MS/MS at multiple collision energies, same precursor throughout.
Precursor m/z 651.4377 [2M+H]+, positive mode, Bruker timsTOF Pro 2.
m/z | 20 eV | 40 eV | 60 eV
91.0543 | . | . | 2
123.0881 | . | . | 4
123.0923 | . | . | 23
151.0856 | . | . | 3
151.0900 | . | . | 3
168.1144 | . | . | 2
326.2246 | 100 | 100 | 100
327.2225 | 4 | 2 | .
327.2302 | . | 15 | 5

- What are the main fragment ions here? 326.2246 C20H28N3O+; 123.0923 C7H11N2+
- Molecular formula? C20H27N3O
- Deduced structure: Cc1nn(C)c(C)c1CC(=O)NCC1(c2ccccc2)CCCC1
